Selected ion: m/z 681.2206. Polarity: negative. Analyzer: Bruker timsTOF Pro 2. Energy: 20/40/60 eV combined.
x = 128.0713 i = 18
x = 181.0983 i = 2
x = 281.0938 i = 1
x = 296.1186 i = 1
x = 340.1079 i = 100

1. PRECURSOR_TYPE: [2M-H]-
2. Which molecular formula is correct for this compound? C15H20ClN3O4
3. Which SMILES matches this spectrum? CN(CC(=O)N1CCC(C(=O)O)CC1)C(=O)c1cc(Cl)cn1C
4. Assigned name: 1-{2-[1-(4-chloro-1-methyl-1H-pyrrol-2-yl)-N-methylformamido]acetyl}piperidine-4-carboxylic acid
